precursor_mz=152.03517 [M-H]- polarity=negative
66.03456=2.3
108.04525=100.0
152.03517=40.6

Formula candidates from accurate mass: C5H9F2NS (+0.5 ppm), C7H7NO3 (-1.0 ppm)
Which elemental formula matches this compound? C7H7NO3
What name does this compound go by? 2-Hydroxy-6-methylnicotinic acid
Canonical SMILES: Cc1ccc(C(=O)O)c(=O)[nH]1
MS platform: Orbitrap ID-X
Which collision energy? NCE 20
